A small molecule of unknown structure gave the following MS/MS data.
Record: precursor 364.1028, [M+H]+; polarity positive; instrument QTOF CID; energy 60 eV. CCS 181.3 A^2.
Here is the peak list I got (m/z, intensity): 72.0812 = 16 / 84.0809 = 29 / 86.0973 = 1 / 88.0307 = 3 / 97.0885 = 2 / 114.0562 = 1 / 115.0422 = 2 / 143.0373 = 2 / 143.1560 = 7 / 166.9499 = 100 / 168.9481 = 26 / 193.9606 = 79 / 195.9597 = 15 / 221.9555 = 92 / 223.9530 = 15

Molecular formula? C17H22BrN3O
Annotated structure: CCN(C)CC1CCN(C(=O)c2cc3c(Br)cccc3[nH]2)C1
